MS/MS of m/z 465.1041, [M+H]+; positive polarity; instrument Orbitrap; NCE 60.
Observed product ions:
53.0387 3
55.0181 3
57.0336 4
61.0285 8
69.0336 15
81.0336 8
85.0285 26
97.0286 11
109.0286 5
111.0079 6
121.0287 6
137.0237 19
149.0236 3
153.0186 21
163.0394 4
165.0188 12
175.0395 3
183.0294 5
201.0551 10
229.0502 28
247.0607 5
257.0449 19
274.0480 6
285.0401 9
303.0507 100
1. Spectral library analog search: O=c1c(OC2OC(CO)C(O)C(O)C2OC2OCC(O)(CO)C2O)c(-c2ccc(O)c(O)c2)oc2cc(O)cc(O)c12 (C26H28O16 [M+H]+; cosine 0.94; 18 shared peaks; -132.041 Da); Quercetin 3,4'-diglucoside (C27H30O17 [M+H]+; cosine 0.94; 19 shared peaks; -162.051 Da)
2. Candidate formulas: C18H20F3N2O7P (+1.7 ppm), C22H28Cl2F2S2 (-2.0 ppm), C30H18ClFO2 (-2.4 ppm), C21H20O12 (+2.9 ppm); 202 CHNOPSFCl formulas within 5 ppm
3. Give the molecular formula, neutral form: C21H20O12
4. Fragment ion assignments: 303.0507 C15H11O7+; 285.0401 C15H9O6+; 257.0449 C14H9O5+; 165.0188 C8H5O4+; 153.0186 C7H5O4+; 97.0286 C5H5O2+; 85.0285 C4H5O2+; 69.0336 C4H5O+
5. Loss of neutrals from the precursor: C6H10O5 (an anhydrohexose) to 303.0507; C6H12O6 (a hexose) to 285.0401
6. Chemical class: Flavonoid glycosides
7. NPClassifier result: Shikimates and Phenylpropanoids / Flavonoids
8. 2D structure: O=c1c(OC2OC(CO)C(O)C(O)C2O)c(-c2ccc(O)c(O)c2)oc2cc(O)cc(O)c12
9. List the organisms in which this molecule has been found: Hypericum perforatum, Malus pumila, Malus domestica and others
